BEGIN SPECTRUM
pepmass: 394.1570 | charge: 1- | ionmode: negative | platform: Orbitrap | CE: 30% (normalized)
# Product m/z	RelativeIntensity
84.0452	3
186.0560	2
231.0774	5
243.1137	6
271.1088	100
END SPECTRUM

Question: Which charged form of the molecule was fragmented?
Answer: [M-H]-
Question: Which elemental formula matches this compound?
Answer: C22H22FN3O3
Question: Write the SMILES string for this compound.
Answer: c1ccc(F)c(N2CC(C(=O)Nc3ccc(CN4CCCC4=O)cc3)CC2=O)c1
